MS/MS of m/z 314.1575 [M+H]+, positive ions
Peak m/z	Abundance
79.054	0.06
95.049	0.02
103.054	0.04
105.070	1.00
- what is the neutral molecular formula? C19H23NOS
- Which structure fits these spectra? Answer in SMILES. Cc1ccccc1CSCC(=O)Nc1c(C)cc(C)cc1C
- Instrument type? Orbitrap ID-X
- CE: NCE 60%
